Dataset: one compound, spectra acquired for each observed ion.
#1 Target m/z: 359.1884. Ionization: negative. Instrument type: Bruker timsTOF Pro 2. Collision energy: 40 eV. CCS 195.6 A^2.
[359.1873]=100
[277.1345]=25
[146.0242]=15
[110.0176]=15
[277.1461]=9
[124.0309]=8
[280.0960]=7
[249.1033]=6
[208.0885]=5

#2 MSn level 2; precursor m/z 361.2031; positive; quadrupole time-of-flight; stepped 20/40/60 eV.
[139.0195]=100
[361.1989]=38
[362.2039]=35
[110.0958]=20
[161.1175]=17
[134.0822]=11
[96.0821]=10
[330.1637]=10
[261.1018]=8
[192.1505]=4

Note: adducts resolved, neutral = 360.1957 from 359.1884 as [M-H]-, 360.1958 from 361.2031 as [M+H]+.
Proposed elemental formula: C19H25FN4O2. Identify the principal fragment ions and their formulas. from the [M+H]+ precursor, 330.1637 C18H21FN3O2+, 139.0195 C7H4FO2+, 110.0958 C7H12N+, 96.0821 C6H10N+. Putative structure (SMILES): CN(CC1CCCN(C)C1c1ccnn1C)C(=O)c1ccc(O)cc1F.
